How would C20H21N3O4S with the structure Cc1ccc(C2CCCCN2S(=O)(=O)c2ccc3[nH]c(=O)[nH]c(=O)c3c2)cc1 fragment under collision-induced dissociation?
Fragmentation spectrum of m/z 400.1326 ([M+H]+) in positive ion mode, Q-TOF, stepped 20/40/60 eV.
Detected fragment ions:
159.117 ... 100 C12H15+,
105.070 ... 39 C8H9+,
161.035 ... 38 C8H5N2O2+,
224.997 ... 24 C8H5N2O4S+,
106.029 ... 17,
131.086 ... 14 C10H11+,
177.030 ... 12,
254.024 ... 8
CCS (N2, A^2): 184.8
